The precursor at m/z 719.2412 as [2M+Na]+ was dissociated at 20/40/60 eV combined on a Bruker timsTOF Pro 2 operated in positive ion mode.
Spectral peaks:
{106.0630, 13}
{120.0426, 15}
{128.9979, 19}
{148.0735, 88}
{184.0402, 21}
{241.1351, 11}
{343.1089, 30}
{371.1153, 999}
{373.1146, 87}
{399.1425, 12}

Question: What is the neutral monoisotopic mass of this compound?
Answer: 348.1256
Question: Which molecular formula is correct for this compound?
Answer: C16H20N4O3S
Question: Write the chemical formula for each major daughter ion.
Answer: 148.0735 C7H11NNaO+
Question: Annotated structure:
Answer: CS(=O)(=O)CCN(C(=O)Cn1cc(-c2ccccc2)nn1)C1CC1
